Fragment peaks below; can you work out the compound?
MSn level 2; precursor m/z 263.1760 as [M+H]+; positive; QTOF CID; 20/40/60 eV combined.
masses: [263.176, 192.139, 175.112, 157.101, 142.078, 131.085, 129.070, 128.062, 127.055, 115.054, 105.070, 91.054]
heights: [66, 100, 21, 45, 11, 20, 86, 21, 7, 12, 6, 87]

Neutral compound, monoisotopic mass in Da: 262.1681
Calculated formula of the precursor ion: C15H23N2O2+
Which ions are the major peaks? 192.139 C12H18NO+, 129.070 C10H9+, 91.054 C7H7+
Note: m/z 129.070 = C10H9+
Going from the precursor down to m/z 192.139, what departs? C3H5NO
State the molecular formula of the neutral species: C15H22N2O2
Ring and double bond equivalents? 6
Groups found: amide; primary amine; benzene ring
Can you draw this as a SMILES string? CC(N)C(=O)NCC1(c2ccccc2)CCOCC1
